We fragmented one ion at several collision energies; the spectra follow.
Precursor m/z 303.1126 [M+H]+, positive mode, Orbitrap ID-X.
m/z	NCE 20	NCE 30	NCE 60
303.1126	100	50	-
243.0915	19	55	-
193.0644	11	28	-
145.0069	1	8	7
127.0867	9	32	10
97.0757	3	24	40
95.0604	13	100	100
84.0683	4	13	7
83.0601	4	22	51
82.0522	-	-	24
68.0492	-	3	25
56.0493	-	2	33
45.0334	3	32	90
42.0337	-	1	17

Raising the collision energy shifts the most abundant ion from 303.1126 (C11H19N4O4S+) to 95.0604 (C5H7N2+).
Question: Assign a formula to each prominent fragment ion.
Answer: 243.0915 C9H15N4O2S+, 193.0644 C6H13N2O3S+, 127.0867 C6H11N2O+, 97.0757 C5H9N2+, 95.0604 C5H7N2+, 84.0683 C4H8N2+, 83.0601 C4H7N2+, 82.0522 C4H6N2+
Question: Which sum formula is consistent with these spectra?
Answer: C11H18N4O4S
Question: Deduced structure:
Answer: COCC(=O)N1CCN(S(=O)(=O)c2cn(C)cn2)CC1
